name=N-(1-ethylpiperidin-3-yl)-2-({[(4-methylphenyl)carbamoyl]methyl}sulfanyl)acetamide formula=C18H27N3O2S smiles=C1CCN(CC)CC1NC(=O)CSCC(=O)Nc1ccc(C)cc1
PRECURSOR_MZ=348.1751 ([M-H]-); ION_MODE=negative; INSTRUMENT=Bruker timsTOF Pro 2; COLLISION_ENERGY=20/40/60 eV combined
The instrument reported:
106.067:25
144.048:14
148.076:17
199.092:100
314.188:96
348.171:12
